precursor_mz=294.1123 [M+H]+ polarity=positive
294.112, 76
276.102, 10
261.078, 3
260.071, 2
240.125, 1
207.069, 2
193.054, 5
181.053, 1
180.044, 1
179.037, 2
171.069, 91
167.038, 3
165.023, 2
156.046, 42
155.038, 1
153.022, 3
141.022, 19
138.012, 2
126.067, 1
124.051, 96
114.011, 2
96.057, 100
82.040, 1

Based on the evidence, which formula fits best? C13H16ClN5O. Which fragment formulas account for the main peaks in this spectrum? 171.069 C8H12ClN2+; 124.051 C5H6N3O+; 96.057 C4H6N3+. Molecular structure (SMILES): CN(C)c1ccc(Cl)cc1NC(=O)CCc1nnc[nH]1. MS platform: Bruker timsTOF Pro 2. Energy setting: 20/40/60 eV combined. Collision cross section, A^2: 166.0.
